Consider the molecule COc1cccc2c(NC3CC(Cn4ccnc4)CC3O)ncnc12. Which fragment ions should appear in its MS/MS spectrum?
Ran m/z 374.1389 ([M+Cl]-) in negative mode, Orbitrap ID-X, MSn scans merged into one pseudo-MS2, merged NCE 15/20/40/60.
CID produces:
67.0296 (205, C3H3N2-), 159.0432 (123), 160.0511 (22, C8H6N3O-), 174.0667 (77, C9H8N3O-), 186.0667 (69, C10H8N3O-), 198.0669 (27, C11H8N3O-), 200.0827 (40, C11H10N3O-), 226.0621 (58), 311.1512 (78, C17H19N4O2-), 338.1625 (999, C18H20N5O2-), 374.1395 (64)
